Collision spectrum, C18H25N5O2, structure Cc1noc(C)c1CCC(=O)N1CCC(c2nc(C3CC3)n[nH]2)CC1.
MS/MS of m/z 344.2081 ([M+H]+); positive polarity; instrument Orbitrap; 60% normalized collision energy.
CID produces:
above 30% of base peak	110.060 [C6H8NO+],191.130 [C10H15N4+],193.146
5-30%	68.050 [C4H6N+],176.119 [C10H14N3+]
